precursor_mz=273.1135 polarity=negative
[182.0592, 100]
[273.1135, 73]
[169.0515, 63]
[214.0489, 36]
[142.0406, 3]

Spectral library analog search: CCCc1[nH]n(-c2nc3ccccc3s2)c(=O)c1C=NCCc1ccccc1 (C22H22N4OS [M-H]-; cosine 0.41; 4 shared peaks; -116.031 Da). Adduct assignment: [M-H]-. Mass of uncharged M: 274.1218. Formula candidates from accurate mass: C9H18N6O2S (-1.5 ppm), C7H12F2N10 (-2.4 ppm), C17H14N4 (-3.9 ppm); 12 CHNOPSFCl formulas within 5 ppm. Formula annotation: C17H14N4. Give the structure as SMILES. N#Cc1ccc2ncnc(NCCc3ccccc3)c2c1. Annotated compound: Senexin A. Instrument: Orbitrap ID-X. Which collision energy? 30% (normalized).
